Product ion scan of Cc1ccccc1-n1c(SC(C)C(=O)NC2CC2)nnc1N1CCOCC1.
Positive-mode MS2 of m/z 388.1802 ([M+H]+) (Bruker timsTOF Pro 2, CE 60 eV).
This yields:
| m/z | rel. int. | ion |
|---|---|---|
| 70.0290 | 16 | C3H4NO+ |
| 84.0809 | 10 | C5H10N+ |
| 86.0062 | 5 | C3H4NS+ |
| 91.0546 | 7 | C7H7+ |
| 113.0713 | 12 |  |
| 114.0555 | 100 |  |
| 130.0659 | 7 |  |
| 131.0691 | 33 |  |
| 133.0771 | 6 |  |
| 157.0764 | 8 |  |
| 158.0837 | 6 |  |
| 159.0913 | 14 |  |
| 163.0337 | 7 |  |
| 174.1027 | 5 |  |
| 182.0931 | 9 |  |
| 203.1185 | 19 |  |
| 214.1103 | 11 |  |
| 217.0546 | 6 | C10H9N4S+ |
| 219.0711 | 20 | C10H11N4S+ |
| 277.1125 | 15 | C13H17N4OS+ |
CCS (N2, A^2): 197.0
